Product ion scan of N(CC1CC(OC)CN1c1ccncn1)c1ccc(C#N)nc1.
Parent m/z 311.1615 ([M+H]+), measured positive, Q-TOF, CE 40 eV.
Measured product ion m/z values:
| m/z | rel. int. | ion |
|---|---|---|
| 192.114 | 100 | C10H14N3O+ |
| 184.088 | 19 | C11H10N3+ |
| 160.088 | 74 | C9H10N3+ |
| 152.083 | 18 | C7H10N3O+ |
| 149.095 | 14 |  |
| 148.088 | 11 | C8H10N3+ |
| 137.059 | 16 |  |
| 134.073 | 16 | C7H8N3+ |
| 132.057 | 11 | C7H6N3+ |
| 121.064 | 54 |  |
| 120.057 | 92 | C6H6N3+ |
| 108.056 | 22 | C5H6N3+ |
Collision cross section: 168.3
